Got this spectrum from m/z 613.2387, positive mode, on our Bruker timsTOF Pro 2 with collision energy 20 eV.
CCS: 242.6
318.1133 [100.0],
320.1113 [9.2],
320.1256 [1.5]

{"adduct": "[2M+Na]+", "formula": "C15H21NO3S", "precursor_ion": "C30H42N2NaO6S2+"}
